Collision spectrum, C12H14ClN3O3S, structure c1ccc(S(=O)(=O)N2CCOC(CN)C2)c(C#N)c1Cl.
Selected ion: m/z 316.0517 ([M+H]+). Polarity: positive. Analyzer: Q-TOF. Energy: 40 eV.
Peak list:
ProductMz;abundance
243.0001;100
135.9952;38
164.0015;22
199.9571;20
90.0008;18
98.0603;16
100.0183;5
144.0687;5
100.0770;5
162.0100;4
179.0388;4
117.0578;4
Collision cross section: 163.6
